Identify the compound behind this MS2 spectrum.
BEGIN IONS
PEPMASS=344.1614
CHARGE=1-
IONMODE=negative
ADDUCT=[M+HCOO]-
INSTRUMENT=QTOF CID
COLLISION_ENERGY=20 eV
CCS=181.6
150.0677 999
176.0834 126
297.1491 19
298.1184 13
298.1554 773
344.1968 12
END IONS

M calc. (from [M+HCOO]-): 344.1614 - 44.9982 = 299.1632 Da
A 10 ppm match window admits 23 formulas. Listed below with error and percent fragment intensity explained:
C17H21N3O2 -0.6 ppm, 100%
C12H22ClN7 +2.3 ppm, 100%
C10H21N9S -2.9 ppm, 100%
C13H17N9 +8.4 ppm, 100%
Tied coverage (C17H21N3O2 / C13H17N9). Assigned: C17H21N3O2 | -0.6 ppm | RDBE 9
Fragments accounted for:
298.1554 C17H20N3O2-, loss of formic acid from the adduct (CH2O2)
176.0834 C9H10N3O-, loss of C9H12O3
150.0677 C7H8N3O-, loss of C11H14O3
Solution: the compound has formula C17H21N3O2 and SMILES C(C)(Cc1cccc(OC)c1)NC(=O)NCc1ccncc1.
